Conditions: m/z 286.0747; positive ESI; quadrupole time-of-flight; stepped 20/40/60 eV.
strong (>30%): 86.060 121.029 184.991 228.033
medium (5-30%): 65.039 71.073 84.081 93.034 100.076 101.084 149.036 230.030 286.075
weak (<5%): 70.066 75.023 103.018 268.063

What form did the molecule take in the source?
[M+H]+
Parent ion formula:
C12H16NO5S+
Assignment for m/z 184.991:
C7H5O4S+
Formula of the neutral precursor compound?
C12H15NO5S
In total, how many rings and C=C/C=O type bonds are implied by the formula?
6
Structure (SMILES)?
CC1COCCN1S(=O)(=O)c1ccc(C(=O)O)cc1
